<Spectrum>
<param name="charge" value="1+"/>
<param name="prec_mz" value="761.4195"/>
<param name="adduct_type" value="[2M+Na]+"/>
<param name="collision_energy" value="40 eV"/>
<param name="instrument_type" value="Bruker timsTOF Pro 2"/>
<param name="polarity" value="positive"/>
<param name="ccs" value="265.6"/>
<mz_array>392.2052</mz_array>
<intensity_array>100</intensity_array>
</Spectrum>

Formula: C20H27N5O2
Fragments: 392.2052 C20H27N5NaO2+
